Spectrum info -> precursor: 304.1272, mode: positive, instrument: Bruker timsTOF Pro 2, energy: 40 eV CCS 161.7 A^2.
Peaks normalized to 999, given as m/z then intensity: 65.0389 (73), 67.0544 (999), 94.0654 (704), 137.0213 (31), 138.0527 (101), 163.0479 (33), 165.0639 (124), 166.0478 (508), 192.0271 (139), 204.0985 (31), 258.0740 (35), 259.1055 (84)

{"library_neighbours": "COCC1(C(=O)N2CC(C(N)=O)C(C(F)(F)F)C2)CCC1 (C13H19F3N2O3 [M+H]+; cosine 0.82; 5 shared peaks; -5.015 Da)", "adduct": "[M+H]+", "neutral_mass": "303.1195", "formula": "C13H16F3N3O2", "fragments": "192.0271 C7H5F3NO2+, 166.0478 C6H7F3NO+, 165.0639 C6H8F3N2+, 94.0654 C6H8N+, 67.0544 C5H7+", "smiles": "N#CC1(C(=O)N2CC(C(N)=O)C(C(F)(F)F)C2)CCCC1", "name": "(3S,4S)-1-(1-cyanocyclopentanecarbonyl)-4-(trifluoromethyl)pyrrolidine-3-carboxamide"}
